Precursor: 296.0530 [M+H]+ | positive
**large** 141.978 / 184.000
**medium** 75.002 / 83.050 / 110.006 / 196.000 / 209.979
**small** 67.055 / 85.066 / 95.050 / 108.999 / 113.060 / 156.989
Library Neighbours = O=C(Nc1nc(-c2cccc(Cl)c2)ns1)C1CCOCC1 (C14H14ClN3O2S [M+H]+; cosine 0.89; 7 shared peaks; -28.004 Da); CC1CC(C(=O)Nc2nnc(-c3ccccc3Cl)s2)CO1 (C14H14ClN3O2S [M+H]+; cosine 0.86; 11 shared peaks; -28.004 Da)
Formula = C12H13N3O2S2
Fragments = 196.000 C7H6N3S2+; 184.000 C6H6N3S2+; 83.050 C5H7O+
Smiles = CC1CC(C(=O)Nc2nc(-c3ccsc3)ns2)CO1
Name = 5-methyl-N-[3-(thiophen-3-yl)-1,2,4-thiadiazol-5-yl]oxolane-3-carboxamide
Instrument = Bruker timsTOF Pro 2
Collision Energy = 40 eV
Ccs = 166.3
